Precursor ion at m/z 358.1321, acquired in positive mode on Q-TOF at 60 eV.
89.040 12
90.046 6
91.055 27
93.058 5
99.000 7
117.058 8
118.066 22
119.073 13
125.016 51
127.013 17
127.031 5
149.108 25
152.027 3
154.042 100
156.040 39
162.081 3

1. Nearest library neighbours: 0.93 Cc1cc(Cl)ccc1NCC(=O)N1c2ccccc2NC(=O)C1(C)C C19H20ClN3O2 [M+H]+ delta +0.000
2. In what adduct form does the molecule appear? [M+H]+
3. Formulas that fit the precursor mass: C19H20ClN3O2 (+1.2 ppm), C11H17FN9O2P (+6.0 ppm), C14H17F6N3O (-7.7 ppm); 71 CHNOPSFCl formulas within 10 ppm
4. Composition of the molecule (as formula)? C19H20ClN3O2
5. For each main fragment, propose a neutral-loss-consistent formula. 154.042 C8H9ClN+; 149.108 C9H13N2+; 125.016 C7H6Cl+; 119.073 C8H9N+; 118.066 C8H8N+; 117.058 C8H7N+; 91.055 C7H7+; 89.040 C7H5+
6. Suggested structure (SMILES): C1(C)(C)C(=O)Nc2ccccc2N1C(=O)CNc1cc(Cl)ccc1C
7. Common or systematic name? 4-{2-[(5-chloro-2-methylphenyl)amino]acetyl}-3,3-dimethyl-1,2,3,4-tetrahydroquinoxalin-2-one
